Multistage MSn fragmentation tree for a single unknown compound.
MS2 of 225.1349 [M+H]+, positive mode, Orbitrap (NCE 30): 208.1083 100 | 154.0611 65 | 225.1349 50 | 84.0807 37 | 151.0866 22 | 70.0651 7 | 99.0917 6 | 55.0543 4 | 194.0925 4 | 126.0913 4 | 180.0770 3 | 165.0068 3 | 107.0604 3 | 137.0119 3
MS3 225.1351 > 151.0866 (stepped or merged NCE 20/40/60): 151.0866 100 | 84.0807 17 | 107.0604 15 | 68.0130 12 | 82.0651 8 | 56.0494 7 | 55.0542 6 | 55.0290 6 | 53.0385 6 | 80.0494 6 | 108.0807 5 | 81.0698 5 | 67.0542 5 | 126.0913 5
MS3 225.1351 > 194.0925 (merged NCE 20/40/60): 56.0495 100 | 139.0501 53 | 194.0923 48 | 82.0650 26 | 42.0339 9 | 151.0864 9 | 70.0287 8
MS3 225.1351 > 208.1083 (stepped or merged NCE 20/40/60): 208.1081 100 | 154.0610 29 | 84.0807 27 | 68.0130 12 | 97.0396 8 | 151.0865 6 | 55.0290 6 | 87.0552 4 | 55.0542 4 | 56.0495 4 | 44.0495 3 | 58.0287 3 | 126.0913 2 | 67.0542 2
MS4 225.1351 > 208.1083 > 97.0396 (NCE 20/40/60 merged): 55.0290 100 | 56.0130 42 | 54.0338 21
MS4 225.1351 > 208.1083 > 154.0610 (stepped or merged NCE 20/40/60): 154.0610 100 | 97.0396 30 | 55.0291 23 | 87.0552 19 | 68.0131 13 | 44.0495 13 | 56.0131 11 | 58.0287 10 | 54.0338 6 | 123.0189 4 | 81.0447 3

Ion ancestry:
C10H17N4O2+ -(CH5N)-> C9H12N3O2+
C10H17N4O2+ -(H3N)-> C10H14N3O2+ -(C6H9NO)-> C4H5N2O+
C10H17N4O2+ -(H3N)-> C10H14N3O2+ -(C4H6)-> C6H8N3O2+
{"formula": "C10H16N4O2", "smiles": "Cn1c(=O)cc(N2CCC(N)CC2)[nH]c1=O"}
